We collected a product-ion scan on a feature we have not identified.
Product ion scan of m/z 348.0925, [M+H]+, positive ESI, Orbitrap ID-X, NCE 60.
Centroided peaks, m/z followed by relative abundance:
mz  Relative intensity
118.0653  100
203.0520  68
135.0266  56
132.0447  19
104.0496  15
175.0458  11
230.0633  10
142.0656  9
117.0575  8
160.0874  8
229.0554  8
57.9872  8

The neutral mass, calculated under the [M+H]+ assumption, is 348.0925 - 1.0073 = 347.0852 Da.
5 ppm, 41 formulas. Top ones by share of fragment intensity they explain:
C15H14FN5O2S 0.0 ppm, 100%
C16H18N3O2PS -1.5 ppm, 98%
C18H13N5OS +3.3 ppm, 100%
C12H15F2N5O3S -3.3 ppm, 100%
Parsimony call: C18H13N5OS (+3.3 ppm, RDBE 15) beats C15H14FN5O2S, which covers the fragments equally but needs more heteroatom kinds.
Reading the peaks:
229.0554 C11H9N4S+, loss of C7H5NO
132.0447 C8H6NO+, loss of C10H8N4S
104.0496 C7H6N+, loss of C11H8N4OS
Substructures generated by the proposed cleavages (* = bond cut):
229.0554 *Cc1nn2c(-c3cccc(C)c3)nnc2s1
132.0447 *Cc1noc2ccccc12
The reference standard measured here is 3-{[3-(3-methylphenyl)[1,2,4]triazolo[3,4-b][1,3,4]thiadiazol-6-yl]methyl}-1,2-benzisoxazole, C18H13N5OS, Cc1cccc(-c2nnc3sc(Cc4noc5ccccc45)nn23)c1.
